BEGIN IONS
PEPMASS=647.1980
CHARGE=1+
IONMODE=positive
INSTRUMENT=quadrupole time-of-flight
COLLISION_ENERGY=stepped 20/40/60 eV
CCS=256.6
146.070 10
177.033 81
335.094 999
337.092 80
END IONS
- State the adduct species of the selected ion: [2M+Na]+
- Molecule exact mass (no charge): 312.1045
- Which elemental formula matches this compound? C16H16N4OS
- Top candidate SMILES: o1c(-c2ccccc2)cnc1CSc1nnc(C)n1C1CC1
- Compound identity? 4-cyclopropyl-3-methyl-5-{[(5-phenyl-1,3-oxazol-2-yl)methyl]sulfanyl}-4H-1,2,4-triazole
